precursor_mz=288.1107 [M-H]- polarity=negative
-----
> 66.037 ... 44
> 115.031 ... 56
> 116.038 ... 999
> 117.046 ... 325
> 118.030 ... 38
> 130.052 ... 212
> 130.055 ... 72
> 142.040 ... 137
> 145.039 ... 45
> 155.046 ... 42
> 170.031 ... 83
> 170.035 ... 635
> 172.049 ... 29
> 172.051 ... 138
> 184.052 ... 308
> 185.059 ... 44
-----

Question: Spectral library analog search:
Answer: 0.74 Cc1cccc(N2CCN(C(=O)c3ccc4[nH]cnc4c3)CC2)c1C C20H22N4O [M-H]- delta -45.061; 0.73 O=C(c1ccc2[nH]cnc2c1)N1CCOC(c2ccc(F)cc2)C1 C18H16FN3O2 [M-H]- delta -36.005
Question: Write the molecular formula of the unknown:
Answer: C13H15N5O3
Question: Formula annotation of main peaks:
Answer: 130.052 C5H8NO3-; 66.037 C4H4N-
Question: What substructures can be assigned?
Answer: carboxylic acid, amide, benzene ring
Question: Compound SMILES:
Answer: CCCN(CC(=O)O)C(=O)c1ccc(-n2cnnn2)cc1
Question: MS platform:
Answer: Bruker timsTOF Pro 2
Question: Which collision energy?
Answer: 60 eV
Question: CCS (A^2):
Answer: 171.8
